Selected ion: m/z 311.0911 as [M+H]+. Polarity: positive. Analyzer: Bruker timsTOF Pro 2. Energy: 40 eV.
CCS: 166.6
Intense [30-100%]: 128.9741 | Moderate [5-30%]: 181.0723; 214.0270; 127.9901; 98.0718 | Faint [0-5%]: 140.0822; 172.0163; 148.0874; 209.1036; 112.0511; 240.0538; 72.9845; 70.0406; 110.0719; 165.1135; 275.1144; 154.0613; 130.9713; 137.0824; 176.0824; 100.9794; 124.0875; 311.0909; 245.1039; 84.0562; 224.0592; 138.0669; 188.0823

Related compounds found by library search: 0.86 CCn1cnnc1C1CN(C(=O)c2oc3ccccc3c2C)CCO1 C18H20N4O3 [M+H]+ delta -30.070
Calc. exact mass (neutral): 310.0833
Anyone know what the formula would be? C13H15ClN4O3
Structure, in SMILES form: CCn1cnnc1C1CN(C(=O)c2ccc(Cl)o2)CCO1
